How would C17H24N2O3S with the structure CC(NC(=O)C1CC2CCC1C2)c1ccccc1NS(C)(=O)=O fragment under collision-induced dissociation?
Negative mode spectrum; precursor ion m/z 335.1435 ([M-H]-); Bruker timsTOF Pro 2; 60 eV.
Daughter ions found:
76.9697=34 (CHO2S-) / 78.9853=89 (CH3O2S-) / 116.0511=425 (C8H6N-) / 118.0666=142 (C8H8N-) / 120.0822=22 (C8H10N-) / 138.0924=1000 (C8H12NO-) / 196.0428=113 (C9H10NO2S-)
CCS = 180.5
